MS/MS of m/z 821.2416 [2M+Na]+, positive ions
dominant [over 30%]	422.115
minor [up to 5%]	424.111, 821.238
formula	C20H21N3O4S
instrument	Bruker timsTOF Pro 2
collision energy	20 eV
ccs	266.3
